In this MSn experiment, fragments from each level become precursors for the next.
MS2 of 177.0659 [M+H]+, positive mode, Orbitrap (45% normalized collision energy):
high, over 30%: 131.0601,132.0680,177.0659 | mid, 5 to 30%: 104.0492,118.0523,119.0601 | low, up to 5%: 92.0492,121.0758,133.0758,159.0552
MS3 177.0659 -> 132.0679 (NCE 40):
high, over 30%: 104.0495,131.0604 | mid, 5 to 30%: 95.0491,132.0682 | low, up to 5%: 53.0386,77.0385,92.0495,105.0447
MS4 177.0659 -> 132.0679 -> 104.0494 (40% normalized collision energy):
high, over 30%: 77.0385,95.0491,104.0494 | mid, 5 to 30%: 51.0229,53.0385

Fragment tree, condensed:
C9H9N2O2+ -(CHO2)-> C8H8N2+ -(CH2N)-> C7H6N+
Formula	C9H8N2O2
Smiles	O=C(O)Cn1cnc2ccccc21
